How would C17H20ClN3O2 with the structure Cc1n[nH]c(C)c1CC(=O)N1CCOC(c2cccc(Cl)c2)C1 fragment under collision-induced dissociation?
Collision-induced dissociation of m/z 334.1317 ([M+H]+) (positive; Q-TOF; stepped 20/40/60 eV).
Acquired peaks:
(68.050, 61), (108.045, 126), (109.077, 1000), (137.072, 62), (179.082, 65), (198.068, 90), (334.132, 752)
Collision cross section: 183.9
